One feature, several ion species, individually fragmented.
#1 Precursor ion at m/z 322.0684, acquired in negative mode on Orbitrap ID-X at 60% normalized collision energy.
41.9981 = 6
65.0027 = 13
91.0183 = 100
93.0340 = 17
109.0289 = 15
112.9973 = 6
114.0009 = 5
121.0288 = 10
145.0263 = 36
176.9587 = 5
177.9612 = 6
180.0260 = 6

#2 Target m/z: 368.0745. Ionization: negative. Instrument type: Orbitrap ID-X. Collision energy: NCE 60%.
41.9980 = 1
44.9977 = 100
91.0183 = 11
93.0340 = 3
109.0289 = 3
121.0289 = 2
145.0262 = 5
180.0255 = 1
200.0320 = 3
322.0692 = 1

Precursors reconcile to 323.0757 from 322.0684 as [M-H]-, 323.0763 from 368.0745 as [M+HCOO]-.
1. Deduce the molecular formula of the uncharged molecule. C16H12F3NO3
2. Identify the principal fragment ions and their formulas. from the [M+HCOO]- precursor, 145.0262 C7H4F3-, 109.0289 C6H5O2-, 93.0340 C6H5O-, 91.0183 C6H3O-, 44.9977 CHO2-
3. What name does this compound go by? N-[3-(trifluoromethyl)benzyl]-1,3-benzodioxole-5-carboxamide
4. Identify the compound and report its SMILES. O=C(NCc1cccc(C(F)(F)F)c1)c1ccc2c(c1)OCO2
